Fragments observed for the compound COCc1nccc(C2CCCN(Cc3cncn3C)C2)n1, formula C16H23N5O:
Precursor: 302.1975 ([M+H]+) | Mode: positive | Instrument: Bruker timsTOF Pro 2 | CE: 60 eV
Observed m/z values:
Abundant (> 30 %):
95.0608 [C5H7N2+]
Less abundant (5–30 %):
83.0611 [C4H7N2+]; 92.0499; 119.0610 [C7H7N2+]; 151.0873 [C8H11N2O+]
Low abundance (≤ 5 %):
68.0505 [C4H6N+]; 145.0764 [C9H9N2+]
CCS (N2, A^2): 167.1
